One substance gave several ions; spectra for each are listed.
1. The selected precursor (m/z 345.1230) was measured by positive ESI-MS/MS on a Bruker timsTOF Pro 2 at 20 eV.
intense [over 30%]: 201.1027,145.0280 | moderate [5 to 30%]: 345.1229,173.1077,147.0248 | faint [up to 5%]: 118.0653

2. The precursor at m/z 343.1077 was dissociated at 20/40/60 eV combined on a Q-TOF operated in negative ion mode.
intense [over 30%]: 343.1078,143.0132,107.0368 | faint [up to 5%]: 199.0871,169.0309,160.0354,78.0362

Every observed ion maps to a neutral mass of 344.1157 from 345.1230 as [M+H]+, 344.1150 from 343.1077 as [M-H]-.
Formula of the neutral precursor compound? C16H17ClN6O. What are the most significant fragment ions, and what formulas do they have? from the [M-H]- precursor, 199.0871 C12H11N2O-, 143.0132 C4H4ClN4-, 107.0368 C4H3N4-. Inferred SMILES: Nc1ncnc(NC2CC(=O)N(C3CC3)C2c2cccnc2)c1Cl. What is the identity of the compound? (4R,5S)-4-[(6-amino-5-chloropyrimidin-4-yl)amino]-1-cyclopropyl-5-(pyridin-3-yl)pyrrolidin-2-one.
